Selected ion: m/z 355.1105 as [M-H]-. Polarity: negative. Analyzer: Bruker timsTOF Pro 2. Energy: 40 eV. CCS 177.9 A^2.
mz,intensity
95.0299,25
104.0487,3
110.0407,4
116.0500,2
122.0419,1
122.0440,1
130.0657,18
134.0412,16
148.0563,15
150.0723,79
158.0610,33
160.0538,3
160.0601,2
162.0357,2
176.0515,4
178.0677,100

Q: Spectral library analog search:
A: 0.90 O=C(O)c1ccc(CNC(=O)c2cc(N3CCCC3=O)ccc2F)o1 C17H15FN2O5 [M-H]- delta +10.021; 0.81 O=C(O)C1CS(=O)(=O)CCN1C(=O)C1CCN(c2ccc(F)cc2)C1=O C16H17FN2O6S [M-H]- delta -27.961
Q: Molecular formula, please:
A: C19H17FN2O4
Q: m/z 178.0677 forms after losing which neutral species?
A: C9H7NO3
Q: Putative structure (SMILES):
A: O=C(O)c1ccc(CNC(=O)c2cc(N3CCCC3=O)ccc2F)cc1
Q: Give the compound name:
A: 4-({[2-fluoro-5-(2-oxopyrrolidin-1-yl)phenyl]formamido}methyl)benzoic acid
